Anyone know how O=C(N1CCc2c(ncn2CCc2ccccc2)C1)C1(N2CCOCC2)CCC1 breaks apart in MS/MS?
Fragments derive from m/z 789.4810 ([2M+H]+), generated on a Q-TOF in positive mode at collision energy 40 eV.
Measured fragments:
{"ms2": [[112.076, 0.021, "C6H10NO+"], [140.106, 0.298, "C8H14NO+"], [228.153, 0.037], [395.244, 1.000, "C23H31N4O2+"]]}
